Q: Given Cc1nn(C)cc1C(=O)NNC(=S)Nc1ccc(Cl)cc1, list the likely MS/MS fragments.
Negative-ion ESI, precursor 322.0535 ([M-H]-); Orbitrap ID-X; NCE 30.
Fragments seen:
41.998:3 57.975:3 135.067:18 151.006:100 153.077:69 163.062:4 191.996:4 195.033:2 288.065:62
